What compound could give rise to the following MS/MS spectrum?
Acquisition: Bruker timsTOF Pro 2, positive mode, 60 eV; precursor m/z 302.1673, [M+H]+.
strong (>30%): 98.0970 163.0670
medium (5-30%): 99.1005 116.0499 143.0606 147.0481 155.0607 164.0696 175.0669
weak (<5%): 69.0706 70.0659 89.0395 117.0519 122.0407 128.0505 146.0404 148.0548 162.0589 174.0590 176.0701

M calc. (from [M+H]+): 302.1673 - 1.0073 = 301.1600 Da
Note: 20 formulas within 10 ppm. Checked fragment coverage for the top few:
C17H20FN3O +3.3 ppm, 90%
C7H18F3N9O +4.6 ppm, 79%
C10H17F2N9 +8.4 ppm, 73%
Note: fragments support C17H20FN3O best. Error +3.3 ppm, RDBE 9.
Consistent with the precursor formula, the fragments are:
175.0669 C10H8FN2+, loss of C7H13NO
163.0670 C9H8FN2+, loss of C8H13NO
155.0607 C10H7N2+, loss of C7H14FNO
147.0481 C9H6FN+, loss of C8H15N2O
143.0606 C9H7N2+, loss of C8H14FNO
98.0970 C6H12N+, loss of C11H9FN2O
Pieces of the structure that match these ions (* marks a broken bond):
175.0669 *CNc1ccnc2c(F)cccc12
163.0670 *Nc1ccnc2c(F)cccc12
155.0607 *CNc1ccnc2c(*)cccc12
147.0481 *c1ccnc2c(F)cccc12
Taken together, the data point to CC(=O)N1CCC(CNc2ccnc3c(F)cccc23)CC1 (C17H20FN3O).
